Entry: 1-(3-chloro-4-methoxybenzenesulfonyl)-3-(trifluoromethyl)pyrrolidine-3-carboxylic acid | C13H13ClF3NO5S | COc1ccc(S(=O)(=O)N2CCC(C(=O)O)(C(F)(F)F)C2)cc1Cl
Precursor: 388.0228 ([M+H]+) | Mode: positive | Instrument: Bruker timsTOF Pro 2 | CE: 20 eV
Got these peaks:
LARGE (over 30%): [204.973 [C7H6ClO3S+]]
MEDIUM (5 to 30%): [166.048 [C6H7F3NO+], 388.023 [C13H14ClF3NO5S+], 290.056, 146.042 [C6H6F2NO+], 370.014 [C13H12ClF3NO4S+], 141.011, 157.006]
SMALL (up to 5%): [182.043]
